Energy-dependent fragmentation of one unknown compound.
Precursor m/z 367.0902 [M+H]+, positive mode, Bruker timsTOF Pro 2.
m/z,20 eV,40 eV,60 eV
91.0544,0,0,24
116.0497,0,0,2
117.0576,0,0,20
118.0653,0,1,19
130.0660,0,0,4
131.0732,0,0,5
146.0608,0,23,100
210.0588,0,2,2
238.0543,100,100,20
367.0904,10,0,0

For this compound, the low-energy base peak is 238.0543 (C11H12NO3S+) and the high-energy base peak is 146.0608 (C9H8NO+).
Fragments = 238.0543 C11H12NO3S+, 146.0608 C9H8NO+, 118.0653 C8H8N+, 117.0576 C8H7N+, 91.0544 C7H7+
Formula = C15H18N4O3S2
Smiles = CCc1nnc(NC(=O)c2ccc(N3CCCS3(=O)=O)cc2C)s1
